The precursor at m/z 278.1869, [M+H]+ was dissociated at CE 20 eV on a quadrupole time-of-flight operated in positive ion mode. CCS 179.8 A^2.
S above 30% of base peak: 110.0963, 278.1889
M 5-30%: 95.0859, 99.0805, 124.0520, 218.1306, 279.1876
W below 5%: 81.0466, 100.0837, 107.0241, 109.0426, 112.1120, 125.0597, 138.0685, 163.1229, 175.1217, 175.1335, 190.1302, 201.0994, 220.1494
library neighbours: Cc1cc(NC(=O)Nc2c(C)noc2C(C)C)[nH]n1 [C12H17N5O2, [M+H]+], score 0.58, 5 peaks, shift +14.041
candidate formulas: C12H24FN3O3 (-2.0 ppm), C15H23N3O2 (+2.2 ppm), C14H28ClNO2 (-4.4 ppm), C8H20FN9O (+7.7 ppm); 7 CHNOPSFCl formulas within 10 ppm
formula: C15H23N3O2
smiles: CCCOC1(CNC(=O)c2cnccn2)CCCCC1
